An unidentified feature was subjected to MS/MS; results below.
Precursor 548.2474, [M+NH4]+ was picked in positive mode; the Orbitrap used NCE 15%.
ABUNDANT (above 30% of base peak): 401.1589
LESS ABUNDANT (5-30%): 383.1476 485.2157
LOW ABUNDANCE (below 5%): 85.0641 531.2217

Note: [M+NH4]+ assumed; M = 548.2474 - 18.0338 = 530.2136 Da.
Got 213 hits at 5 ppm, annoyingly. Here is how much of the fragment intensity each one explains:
C21H31FN6O9 -0.2 ppm, 100%
C25H26N10O4 -0.5 ppm, 100%
C28H34O10 -3.1 ppm, 100%
Parsimony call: C28H34O10 (-3.1 ppm, RDBE 12) beats C25H26N10O4, which covers the fragments equally but needs more heteroatom kinds.
Assign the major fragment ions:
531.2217 C28H35O10+, loss of ammonia from the adduct (H3N)
485.2157 C27H33O8+, loss of CH5NO2
401.1589 C22H25O7+, loss of C6H13NO3
383.1476 C22H23O6+, loss of C6H15NO4
Substructures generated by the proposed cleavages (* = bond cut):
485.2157 *c1cc2c3c(c1*)OCC(C)C(C)(O)C(=O)OC(c1cc(OC)c(OC)c(OC)c1-3)C(C)(O)C(C)C2
Top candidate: Gomisin D, C28H34O10, SMILES COc1cc2c(c(OC)c1OC)-c1c3cc4c(c1OCC(C)C(C)(O)C(=O)OC2C(C)(O)C(C)C3)OCO4
NP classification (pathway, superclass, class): Shikimates and Phenylpropanoids; Lignans; Dibenzocyclooctadienes lignans
Taxonomic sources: Schisandra chinensis, Schisandra neglecta
